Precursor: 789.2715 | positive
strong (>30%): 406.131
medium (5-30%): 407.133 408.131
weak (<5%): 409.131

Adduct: [2M+Na]+
Neutral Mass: 383.1416
Formula: C19H21N5O2S
Rdbe: 12
Instrument: Bruker timsTOF Pro 2
Collision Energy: 40 eV
Ccs: 273.1
